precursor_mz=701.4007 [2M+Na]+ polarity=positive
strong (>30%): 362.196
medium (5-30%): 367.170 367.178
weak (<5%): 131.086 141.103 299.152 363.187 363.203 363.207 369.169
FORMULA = C19H25N5O
FRAGMENTS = 362.196 C19H25N5NaO+; 131.086 C10H11+
SMILES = O=C(CN1CCCC1Cn1cncn1)NC1CCCc2ccccc21
NAME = N-(1,2,3,4-tetrahydronaphthalen-1-yl)-2-{2-[(1H-1,2,4-triazol-1-yl)methyl]pyrrolidin-1-yl}acetamide
INSTRUMENT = Bruker timsTOF Pro 2
COLLISION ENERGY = 60 eV
CCS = 263.5
